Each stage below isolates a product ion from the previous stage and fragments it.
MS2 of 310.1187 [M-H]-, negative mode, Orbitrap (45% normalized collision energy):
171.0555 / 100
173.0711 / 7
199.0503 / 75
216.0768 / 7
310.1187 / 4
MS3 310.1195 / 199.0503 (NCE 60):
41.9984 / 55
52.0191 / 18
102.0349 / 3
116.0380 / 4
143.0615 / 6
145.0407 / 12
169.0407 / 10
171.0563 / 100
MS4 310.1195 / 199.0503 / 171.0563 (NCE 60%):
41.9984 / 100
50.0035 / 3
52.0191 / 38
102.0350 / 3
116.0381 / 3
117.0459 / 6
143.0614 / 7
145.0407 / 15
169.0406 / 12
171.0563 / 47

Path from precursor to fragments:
C17H16N3O3-, minus C6H9NO gives C11H7N2O2-, minus CO gives C10H7N2O-
FORMULA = C17H17N3O3
SMILES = O=C(CCc1nc(=O)c2ccccc2[nH]1)NCCc1ccco1
